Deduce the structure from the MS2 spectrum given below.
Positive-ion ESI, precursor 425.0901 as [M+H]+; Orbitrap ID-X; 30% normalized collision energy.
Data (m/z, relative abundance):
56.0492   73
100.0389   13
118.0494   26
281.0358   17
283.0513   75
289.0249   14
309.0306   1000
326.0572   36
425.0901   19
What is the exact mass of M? 424.0817
Elemental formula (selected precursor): C18H16F3N4O3S+
Peak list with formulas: 326.0572 C14H11F3N3OS+; 309.0306 C14H8F3N2OS+; 56.0492 C3H6N+
Which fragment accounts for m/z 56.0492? C3H6N+
If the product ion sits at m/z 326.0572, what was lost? C4H5NO2
Best-fit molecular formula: C18H15F3N4O3S
Unsaturation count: 12
Does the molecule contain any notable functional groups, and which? amide; carbamate; benzene ring; thiophene; pyrazole; trifluoromethyl
Structure, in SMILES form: Cc1nn(-c2cccc(C(F)(F)F)c2)c2sc(C(=O)NCC3CNC(=O)O3)cc12
